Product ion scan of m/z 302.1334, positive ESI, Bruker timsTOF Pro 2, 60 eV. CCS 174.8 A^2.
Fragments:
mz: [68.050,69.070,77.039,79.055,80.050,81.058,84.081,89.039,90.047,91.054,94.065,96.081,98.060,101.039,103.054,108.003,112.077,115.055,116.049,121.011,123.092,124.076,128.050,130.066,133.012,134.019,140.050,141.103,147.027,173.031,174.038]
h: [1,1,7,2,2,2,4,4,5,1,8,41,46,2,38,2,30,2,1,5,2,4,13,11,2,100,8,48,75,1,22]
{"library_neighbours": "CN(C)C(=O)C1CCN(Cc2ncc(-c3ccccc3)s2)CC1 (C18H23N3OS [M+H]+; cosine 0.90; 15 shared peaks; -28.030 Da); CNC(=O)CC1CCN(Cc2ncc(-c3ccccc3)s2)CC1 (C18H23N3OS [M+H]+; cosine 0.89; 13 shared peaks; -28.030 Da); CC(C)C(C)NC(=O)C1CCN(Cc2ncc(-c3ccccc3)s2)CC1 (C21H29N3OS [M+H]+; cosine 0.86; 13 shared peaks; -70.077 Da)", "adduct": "[M+H]+", "formula": "C16H19N3OS", "groups": "amide; tertiary amine; benzene ring; piperidine; thiazole", "smiles": "NC(=O)C1CCN(Cc2ncc(-c3ccccc3)s2)CC1"}
